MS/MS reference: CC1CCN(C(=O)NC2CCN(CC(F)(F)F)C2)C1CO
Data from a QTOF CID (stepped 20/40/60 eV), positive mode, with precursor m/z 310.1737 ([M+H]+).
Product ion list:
major (above 30% of base peak): 116.1076 [C6H14NO+],152.0687 [C6H9F3N+],195.0745 [C7H10F3N2O+],310.1746 [C13H23F3N3O2+]
moderate (5-30%): 81.0707 [C6H9+],110.0217 [C3H3F3N+],142.0868 [C7H12NO2+],169.0952 [C6H12F3N2+]
Ion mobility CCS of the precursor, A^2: 167.3
